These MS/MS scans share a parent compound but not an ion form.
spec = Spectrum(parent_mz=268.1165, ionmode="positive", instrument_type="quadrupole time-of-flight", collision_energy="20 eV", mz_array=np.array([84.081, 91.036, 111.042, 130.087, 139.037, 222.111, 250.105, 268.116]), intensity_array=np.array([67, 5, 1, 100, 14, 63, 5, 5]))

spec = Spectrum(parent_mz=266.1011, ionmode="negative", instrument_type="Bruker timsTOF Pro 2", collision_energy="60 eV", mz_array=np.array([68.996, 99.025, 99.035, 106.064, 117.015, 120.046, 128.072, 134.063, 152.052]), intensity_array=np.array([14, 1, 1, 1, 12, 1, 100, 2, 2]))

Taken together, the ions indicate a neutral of 267.1092 from 268.1165 as [M+H]+; 267.1084 from 266.1011 as [M-H]-.
- Assigned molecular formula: C11H16F3NO3
- Which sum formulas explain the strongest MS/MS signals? from the [M-H]- precursor, 128.072 C6H10NO2-, 68.996 CF3-
- Suggested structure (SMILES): CC(CC(=O)N1CCCCC1C(=O)O)C(F)(F)F
